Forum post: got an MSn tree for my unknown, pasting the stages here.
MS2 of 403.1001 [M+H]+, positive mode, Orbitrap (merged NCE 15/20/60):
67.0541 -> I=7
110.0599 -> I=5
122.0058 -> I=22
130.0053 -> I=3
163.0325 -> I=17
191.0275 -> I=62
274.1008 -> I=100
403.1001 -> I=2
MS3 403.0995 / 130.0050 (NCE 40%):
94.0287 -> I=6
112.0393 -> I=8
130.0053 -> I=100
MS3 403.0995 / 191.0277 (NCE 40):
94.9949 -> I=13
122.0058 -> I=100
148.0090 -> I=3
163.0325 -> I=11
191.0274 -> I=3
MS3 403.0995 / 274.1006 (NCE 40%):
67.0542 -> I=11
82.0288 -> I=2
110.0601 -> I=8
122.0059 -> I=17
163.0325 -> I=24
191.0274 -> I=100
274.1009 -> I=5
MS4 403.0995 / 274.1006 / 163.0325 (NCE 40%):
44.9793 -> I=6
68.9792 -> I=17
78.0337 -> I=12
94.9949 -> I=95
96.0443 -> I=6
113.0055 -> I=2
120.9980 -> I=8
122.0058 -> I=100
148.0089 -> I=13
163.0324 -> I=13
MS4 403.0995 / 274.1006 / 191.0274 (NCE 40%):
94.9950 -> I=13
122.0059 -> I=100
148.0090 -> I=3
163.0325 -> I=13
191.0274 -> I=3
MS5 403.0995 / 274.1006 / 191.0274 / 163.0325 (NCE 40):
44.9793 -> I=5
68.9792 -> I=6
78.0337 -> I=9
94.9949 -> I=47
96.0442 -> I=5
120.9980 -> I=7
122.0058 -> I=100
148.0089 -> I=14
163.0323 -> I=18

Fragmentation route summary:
C19H20ClN4O2S+, minus C14H15N3OS gives C5H5ClNO+
C19H20ClN4O2S+, minus C10H13ClN2O gives C9H7N2OS+
C19H20ClN4O2S+, minus C5H4ClNO gives C14H16N3OS+, minus C6H9NO gives C8H7N2S+
C19H20ClN4O2S+, minus C5H4ClNO gives C14H16N3OS+, minus C5H9N gives C9H7N2OS+, minus CO gives C8H7N2S+
Question: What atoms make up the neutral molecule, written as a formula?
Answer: C19H19ClN4O2S
Question: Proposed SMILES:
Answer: Cn1nc(-c2cccs2)cc1C(=O)N1CCCC(Oc2ccncc2Cl)C1
